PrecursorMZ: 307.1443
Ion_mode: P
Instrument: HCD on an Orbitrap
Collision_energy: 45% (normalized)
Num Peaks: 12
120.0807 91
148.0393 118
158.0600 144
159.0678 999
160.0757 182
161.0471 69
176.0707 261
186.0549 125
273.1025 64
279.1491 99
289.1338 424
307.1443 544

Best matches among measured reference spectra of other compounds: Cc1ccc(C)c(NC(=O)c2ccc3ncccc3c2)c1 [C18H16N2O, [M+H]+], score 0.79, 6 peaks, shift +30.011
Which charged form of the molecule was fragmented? [M+H]+
Formula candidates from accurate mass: C19H18N2O2 (+0.6 ppm), C14H21F3N2S (-2.4 ppm), C14H19ClN6 (+3.4 ppm); 18 CHNOPSFCl formulas within 5 ppm
Formula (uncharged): C19H18N2O2
Determine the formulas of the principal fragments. 289.1338 C19H17N2O+, 279.1491 C18H19N2O+, 273.1025 C18H13N2O+, 186.0549 C11H8NO2+, 160.0757 C10H10NO+, 159.0678 C10H9NO+, 158.0600 C10H8NO+, 120.0807 C8H10N+
Candidate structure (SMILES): CCc1ccccc1NC(=O)c1ccnc2ccc(OC)cc12
Compound: N-(2-ethylphenyl)-6-methoxyquinoline-4-carboxamide
